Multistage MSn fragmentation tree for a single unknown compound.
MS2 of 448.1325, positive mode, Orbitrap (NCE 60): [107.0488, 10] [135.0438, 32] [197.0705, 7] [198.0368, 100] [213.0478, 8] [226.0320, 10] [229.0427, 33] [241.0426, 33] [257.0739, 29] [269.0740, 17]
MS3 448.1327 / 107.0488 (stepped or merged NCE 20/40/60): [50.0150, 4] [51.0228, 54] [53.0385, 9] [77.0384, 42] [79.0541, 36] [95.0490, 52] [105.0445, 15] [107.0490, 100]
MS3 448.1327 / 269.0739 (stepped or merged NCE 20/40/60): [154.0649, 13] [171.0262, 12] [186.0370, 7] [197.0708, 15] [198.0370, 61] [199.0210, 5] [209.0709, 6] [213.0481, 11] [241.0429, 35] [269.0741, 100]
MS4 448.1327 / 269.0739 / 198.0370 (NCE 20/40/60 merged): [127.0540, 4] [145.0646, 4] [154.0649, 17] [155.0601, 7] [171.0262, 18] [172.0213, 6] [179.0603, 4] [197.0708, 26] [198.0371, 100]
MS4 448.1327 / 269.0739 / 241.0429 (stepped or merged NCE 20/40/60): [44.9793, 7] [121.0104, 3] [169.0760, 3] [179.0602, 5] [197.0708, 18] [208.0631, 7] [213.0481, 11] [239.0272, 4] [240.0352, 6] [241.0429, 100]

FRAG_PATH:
C24H22N3O4S+, minus C17H15N3O3S gives C7H7O+
C24H22N3O4S+, minus C9H9NO3 gives C15H13N2OS+, minus C3H5NO gives C12H8NS+
C24H22N3O4S+, minus C9H9NO3 gives C15H13N2OS+, minus C2H4 gives C13H9N2OS+
Adduct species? [M+H]+
Formula: C24H21N3O4S
Which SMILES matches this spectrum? CCN1C(=O)c2cccnc2Sc2cc(CNC(=O)C3COc4ccccc4O3)ccc21
